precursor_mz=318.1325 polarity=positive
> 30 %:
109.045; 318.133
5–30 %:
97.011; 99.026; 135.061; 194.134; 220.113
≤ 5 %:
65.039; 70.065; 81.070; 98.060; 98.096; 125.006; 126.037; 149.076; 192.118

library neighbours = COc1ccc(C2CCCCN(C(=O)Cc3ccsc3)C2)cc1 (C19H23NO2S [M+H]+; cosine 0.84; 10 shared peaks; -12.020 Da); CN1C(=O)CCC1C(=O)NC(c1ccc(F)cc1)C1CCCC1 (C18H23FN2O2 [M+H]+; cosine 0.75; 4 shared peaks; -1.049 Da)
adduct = [M+H]+
formula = C18H20FNOS
diagnostic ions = 109.045 = fluorobenzyl
smiles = c1ccc(CC(=O)N2CCCCC(c3ccc(F)cc3)C2)s1
instrument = Orbitrap ID-X
collision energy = stepped or merged NCE 20/45/60
